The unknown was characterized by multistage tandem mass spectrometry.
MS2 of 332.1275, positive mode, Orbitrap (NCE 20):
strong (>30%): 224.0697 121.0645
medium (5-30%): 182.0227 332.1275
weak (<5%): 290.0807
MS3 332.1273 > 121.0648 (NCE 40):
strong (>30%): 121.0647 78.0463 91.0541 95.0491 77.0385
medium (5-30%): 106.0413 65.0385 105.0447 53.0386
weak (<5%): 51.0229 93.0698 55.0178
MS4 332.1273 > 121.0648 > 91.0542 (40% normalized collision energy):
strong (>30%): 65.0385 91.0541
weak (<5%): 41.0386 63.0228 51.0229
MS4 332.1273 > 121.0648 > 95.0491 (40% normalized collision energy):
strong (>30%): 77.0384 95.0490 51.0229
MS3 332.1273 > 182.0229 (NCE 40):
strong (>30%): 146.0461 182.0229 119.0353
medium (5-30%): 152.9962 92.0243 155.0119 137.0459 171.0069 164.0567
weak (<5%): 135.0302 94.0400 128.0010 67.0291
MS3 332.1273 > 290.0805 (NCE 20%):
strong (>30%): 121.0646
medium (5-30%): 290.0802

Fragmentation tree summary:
C16H19ClN5O+ -(C8H10ClN5)-> C8H9O+ -(CH2O)-> C7H7+
C16H19ClN5O+ -(C8H10ClN5)-> C8H9O+ -(C2H2)-> C6H7O+
C16H19ClN5O+ -(C10H14O)-> C6H5ClN5+
C16H19ClN5O+ -(C3H6)-> C13H13ClN5O+
Q: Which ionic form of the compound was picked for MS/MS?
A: [M+H]+
Q: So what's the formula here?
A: C16H18ClN5O
Q: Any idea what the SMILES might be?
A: COc1ccc(CNc2nc(Cl)nc3c2ncn3C(C)C)cc1
